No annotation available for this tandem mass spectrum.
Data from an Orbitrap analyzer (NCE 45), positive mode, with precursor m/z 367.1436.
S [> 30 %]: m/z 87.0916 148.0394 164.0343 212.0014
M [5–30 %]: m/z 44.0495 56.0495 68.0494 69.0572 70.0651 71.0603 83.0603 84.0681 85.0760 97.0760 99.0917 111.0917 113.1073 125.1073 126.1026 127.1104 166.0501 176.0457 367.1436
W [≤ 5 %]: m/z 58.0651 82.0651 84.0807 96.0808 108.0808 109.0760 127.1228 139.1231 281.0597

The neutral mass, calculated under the [M+H]+ assumption, is 367.1436 - 1.0073 = 366.1363 Da.
Candidate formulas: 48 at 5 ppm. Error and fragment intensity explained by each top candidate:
C16H22N4O4S +0.4 ppm, 100%
C14H24F2N4OS2 +1.0 ppm, 88%
C15H20FN6O2P -1.7 ppm, 90%
The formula C16H22N4O4S best accounts for the observed fragments, at +0.4 ppm and RDBE 8.
Peak-by-peak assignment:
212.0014 C8H6NO4S+, loss of C8H17N3
148.0394 C8H6NO2+, loss of C8H17N3O2S
127.1104 C6H13N3+, loss of C10H10NO4S
125.1073 C7H13N2+, loss of C9H10N2O4S
87.0916 C4H11N2+, loss of C12H12N2O4S
These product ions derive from Cn1c(=O)oc2cc(S(=O)(=O)N3CCC(N4CCNCC4)C3)ccc21, molecular formula C16H22N4O4S.
